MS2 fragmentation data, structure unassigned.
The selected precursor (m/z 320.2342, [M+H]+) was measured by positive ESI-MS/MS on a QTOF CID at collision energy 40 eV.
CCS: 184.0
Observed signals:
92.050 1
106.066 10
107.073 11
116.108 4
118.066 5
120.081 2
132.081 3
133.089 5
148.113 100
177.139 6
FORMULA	C18H29N3O2
SMILES	Cc1cccnc1C(NCC(=O)N1CC(C)OC(C)C1)C(C)C
